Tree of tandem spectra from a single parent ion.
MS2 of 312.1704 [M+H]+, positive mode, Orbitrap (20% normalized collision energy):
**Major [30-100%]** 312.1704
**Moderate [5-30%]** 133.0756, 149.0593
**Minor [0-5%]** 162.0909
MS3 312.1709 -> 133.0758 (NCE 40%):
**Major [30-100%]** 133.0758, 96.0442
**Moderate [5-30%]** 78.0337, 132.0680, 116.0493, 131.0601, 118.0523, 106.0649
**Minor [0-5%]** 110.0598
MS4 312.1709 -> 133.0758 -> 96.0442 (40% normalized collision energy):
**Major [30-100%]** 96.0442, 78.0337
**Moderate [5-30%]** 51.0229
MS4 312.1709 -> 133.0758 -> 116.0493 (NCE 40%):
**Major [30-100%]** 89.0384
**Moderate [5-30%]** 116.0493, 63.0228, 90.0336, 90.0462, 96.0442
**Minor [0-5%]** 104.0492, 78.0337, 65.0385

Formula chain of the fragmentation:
C18H22N3O2+ -(C10H13NO2)-> C8H9N2+ -(H3N)-> C8H6N+
Which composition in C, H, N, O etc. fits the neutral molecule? C18H21N3O2. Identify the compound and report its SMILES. CCOc1ccccc1C(=O)N(C)C1CN(c2ccccn2)C1.
